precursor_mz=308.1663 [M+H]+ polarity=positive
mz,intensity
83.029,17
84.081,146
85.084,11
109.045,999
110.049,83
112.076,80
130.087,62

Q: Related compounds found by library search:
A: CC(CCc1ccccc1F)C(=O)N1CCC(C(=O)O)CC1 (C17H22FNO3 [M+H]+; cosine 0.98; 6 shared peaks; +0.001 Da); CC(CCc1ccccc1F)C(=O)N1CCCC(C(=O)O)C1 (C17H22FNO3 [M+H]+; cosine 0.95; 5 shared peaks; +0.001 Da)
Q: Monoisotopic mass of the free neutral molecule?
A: 307.1584
Q: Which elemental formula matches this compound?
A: C17H22FNO3
Q: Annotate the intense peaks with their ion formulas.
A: 112.076 C6H10NO+; 109.045 C7H6F+; 84.081 C5H10N+
Q: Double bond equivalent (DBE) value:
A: 7
Q: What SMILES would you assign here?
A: CC(CCc1ccccc1F)C(=O)N1CCC(C)(C(=O)O)C1
Q: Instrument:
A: Bruker timsTOF Pro 2
Q: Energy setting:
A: 40 eV
Q: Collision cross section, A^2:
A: 166.6
